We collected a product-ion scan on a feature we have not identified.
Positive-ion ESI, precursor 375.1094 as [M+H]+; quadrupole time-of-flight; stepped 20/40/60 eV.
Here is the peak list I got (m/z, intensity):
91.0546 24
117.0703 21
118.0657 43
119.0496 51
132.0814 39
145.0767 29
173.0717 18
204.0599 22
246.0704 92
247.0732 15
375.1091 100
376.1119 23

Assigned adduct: [M+H]+. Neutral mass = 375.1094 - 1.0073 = 374.1021 Da.
Mass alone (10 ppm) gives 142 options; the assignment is C18H16F2N4OS, error +2.2 ppm, RDBE 12.
Annotated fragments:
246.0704 C12H12N3OS+, loss of C6H5F2N
91.0546 C7H7+, loss of C11H10F2N4OS
Proposed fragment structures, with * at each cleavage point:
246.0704 *C(=O)CSc1nnc(-c2cccc(C)c2)n1C
91.0546 *c1cccc(C)c1
Identified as N-(3,4-difluorophenyl)-2-{[4-methyl-5-(3-methylphenyl)-4H-1,2,4-triazol-3-yl]sulfanyl}acetamide (C18H16F2N4OS); SMILES: c1(-c2nnc(SCC(=O)Nc3ccc(F)c(F)c3)n2C)cccc(C)c1
Heads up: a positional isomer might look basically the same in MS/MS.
